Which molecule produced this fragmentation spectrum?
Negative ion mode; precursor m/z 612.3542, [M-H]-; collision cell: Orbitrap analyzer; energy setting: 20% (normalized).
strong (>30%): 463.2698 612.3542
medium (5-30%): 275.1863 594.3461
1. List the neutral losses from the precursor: H2O (water) to 594.3461
2. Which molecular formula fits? C36H47N5O4
3. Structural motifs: amide; alcohol; tertiary amine; benzene ring; pyridine; piperazine
4. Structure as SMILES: CC(C)(C)NC(=O)C1CN(Cc2cccnc2)CCN1CC(O)CC(Cc1ccccc1)C(=O)NC1c2ccccc2CC1O
5. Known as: indinavir
